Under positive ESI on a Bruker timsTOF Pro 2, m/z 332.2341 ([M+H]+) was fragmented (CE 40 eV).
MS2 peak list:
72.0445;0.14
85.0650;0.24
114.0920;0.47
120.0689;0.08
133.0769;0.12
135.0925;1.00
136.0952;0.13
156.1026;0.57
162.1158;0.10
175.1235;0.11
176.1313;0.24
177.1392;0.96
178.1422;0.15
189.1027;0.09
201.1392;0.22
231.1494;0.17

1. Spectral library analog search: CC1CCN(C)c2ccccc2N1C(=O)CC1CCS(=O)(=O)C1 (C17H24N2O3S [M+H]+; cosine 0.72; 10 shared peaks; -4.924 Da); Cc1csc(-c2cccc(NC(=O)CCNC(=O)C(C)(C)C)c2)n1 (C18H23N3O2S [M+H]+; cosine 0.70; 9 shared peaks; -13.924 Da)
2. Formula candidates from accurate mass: C16H30FN3O3 (-0.9 ppm), C19H29N3O2 (+2.6 ppm), C24H29N (-9.6 ppm); 14 CHNOPSFCl formulas within 10 ppm
3. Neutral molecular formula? C19H29N3O2
4. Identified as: N-[3-(2,5-dimethyl-2,3,4,5-tetrahydro-1H-1,5-benzodiazepin-1-yl)-3-oxopropyl]-2,2-dimethylpropanamide
5. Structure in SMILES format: CC1CCN(C)c2ccccc2N1C(=O)CCNC(=O)C(C)(C)C
